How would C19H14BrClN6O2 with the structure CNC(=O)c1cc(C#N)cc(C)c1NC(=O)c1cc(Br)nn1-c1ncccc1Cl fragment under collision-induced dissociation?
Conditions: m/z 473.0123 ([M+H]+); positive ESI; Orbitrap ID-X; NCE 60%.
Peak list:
76.018 29
111.995 63
129.045 134
130.005 865
151.006 33
160.051 63
172.935 31
177.009 999
185.035 595
190.945 60
195.020 978
203.045 22
205.004 502
255.927 31
270.044 20
283.922 467
301.933 69
